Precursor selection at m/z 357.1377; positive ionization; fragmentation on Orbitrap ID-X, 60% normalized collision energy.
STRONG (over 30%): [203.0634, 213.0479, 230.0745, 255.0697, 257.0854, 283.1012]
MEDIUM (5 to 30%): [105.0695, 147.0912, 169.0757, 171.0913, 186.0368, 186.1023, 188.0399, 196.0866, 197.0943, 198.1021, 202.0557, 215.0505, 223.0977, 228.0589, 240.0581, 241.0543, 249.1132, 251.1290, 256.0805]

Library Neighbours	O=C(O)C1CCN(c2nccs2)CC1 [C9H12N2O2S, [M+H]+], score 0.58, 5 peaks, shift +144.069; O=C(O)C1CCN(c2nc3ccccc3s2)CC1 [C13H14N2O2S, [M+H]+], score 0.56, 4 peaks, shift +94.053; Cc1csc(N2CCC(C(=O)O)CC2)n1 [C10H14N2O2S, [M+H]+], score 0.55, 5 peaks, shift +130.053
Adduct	[M+H]+
Formula	C18H20N4O2S
Fragments	283.1012 C15H15N4S+; 257.0854 C13H13N4S+; 255.0697 C13H11N4S+; 241.0543 C12H9N4S+; 105.0695 C8H9+
Smiles	CCOC(=O)C(C)Sc1ncnc2c1cnn2-c1ccc(C)cc1C
